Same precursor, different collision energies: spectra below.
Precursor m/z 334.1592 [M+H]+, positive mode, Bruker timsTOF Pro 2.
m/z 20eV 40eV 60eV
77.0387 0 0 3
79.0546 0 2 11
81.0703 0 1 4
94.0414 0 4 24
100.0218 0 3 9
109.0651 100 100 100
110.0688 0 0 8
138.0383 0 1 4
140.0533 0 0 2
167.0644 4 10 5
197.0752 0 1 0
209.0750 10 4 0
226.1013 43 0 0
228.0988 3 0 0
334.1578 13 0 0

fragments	226.1013 C10H16N3OS+, 109.0651 C7H9O+, 79.0546 C6H7+
formula	C17H23N3O2S
smiles	CCc1ccc(CN2CCC(NC(C)=O)(c3nc(C)cs3)C2)o1
